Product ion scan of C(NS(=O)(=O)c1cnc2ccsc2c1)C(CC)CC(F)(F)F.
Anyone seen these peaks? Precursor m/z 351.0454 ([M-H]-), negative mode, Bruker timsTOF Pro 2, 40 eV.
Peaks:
197.969/999 = C7H4NO2S2-
227.065/958
134.007/730 = C7H4NS-
291.026/377 = C13H11N2O2S2-
212.042/372
132.999/250 = C7H3NS-
114.073/196 = C6H9FN-
199.046/178
